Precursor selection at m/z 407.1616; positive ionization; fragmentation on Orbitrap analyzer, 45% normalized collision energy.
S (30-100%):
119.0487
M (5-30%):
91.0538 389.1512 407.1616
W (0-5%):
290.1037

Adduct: [M+H]+
Candidate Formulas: C24H18N6O (+0.3 ppm), C20H29ClF2O2S (-0.4 ppm), C23H28ClFOS (+2.4 ppm), C23H31ClS2 (-3.1 ppm), C22H23N4O2P (-3.8 ppm); 79 CHNOPSFCl formulas within 5 ppm
Formula: C24H18N6O
Fragments: 389.1512 C24H17N6+, 119.0487 C8H7O+, 91.0538 C7H7+
Smiles: Cc1ccccc1C(=O)Nc1ccc(-c2ccc3nnc(-c4ccccn4)n3n2)cc1
